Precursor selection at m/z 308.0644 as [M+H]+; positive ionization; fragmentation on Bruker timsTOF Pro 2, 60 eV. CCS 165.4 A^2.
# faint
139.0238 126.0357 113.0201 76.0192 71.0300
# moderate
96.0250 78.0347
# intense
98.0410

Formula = C14H8F3N3O2
Smiles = O=c1ccc(F)cn1Cc1nc(-c2ccc(F)c(F)c2)no1
Name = 1-{[3-(3,4-difluorophenyl)-1,2,4-oxadiazol-5-yl]methyl}-5-fluoro-1,2-dihydropyridin-2-one
